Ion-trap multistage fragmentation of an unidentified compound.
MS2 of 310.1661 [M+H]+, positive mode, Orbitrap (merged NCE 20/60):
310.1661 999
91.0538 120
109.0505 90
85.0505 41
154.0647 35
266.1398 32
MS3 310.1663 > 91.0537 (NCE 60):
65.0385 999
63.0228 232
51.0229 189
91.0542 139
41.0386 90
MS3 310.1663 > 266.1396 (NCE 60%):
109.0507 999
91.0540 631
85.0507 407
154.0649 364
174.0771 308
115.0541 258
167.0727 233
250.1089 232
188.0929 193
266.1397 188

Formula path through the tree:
C17H20N5O+ -(C10H13N5O)-> C7H7+
C17H20N5O+ -(C2H4O)-> C15H16N5+
MolecularFormula: C17H19N5O
Structure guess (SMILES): Cc1nc2ncnn2c(N2CCOCC2)c1Cc1ccccc1
